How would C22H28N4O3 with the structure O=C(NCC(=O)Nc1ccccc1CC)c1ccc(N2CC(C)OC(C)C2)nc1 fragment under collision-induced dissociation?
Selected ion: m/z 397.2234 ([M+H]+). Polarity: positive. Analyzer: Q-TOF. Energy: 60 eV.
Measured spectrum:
- "190.098","1000"
- "133.076","509"
- "134.084","366"
- "161.072","362"
- "219.113","249"
- "230.128","223"
- "121.040","195"
- "191.106","193"
Collision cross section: 216.4
